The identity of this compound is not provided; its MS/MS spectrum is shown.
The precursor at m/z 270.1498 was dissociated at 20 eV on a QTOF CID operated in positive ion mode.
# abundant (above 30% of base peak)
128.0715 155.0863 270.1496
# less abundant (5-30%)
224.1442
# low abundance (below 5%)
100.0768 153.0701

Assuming [M+H]+, what neutral mass results? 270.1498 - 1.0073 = 269.1425 Da.
My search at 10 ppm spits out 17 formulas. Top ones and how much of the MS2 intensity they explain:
C8H21FN5O2P +3.1 ppm, 100%
C17H19NO2 +3.5 ppm, 100%
C7H17F2N7O2 +5.0 ppm, 100%
Rather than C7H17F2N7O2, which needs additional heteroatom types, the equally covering C17H19NO2 is selected (+3.5 ppm, RDBE 9).
Main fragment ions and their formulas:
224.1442 C16H18N+, loss of formic acid (or H2O + CO) (CH2O2)
155.0863 C12H11+, loss of C5H9NO2
128.0715 C6H10NO2+, loss of C11H10
100.0768 C5H10NO+, loss of C12H10O
Annotation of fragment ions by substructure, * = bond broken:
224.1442 *C1CCCN1CCc1ccc2ccccc2c1
155.0863 *CCc1ccc2ccccc2c1
128.0715 *CN1CCCC1C(=O)O
100.0768 *C(=O)C1CCCN1*
Pretty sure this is (2S)-1-[2-(naphthalen-2-yl)ethyl]pyrrolidine-2-carboxylic acid, C17H19NO2, SMILES C1CC(C(=O)O)N(CCc2ccc3ccccc3c2)C1.
